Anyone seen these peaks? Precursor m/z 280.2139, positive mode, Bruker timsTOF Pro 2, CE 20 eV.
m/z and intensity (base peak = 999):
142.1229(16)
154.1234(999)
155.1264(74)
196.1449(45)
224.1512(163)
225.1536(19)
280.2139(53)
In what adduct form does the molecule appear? [M+H]+. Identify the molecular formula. C14H25N5O. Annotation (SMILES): CC1CN(Cc2nnnn2C(C)(C)C)CC2(CCC2)O1.
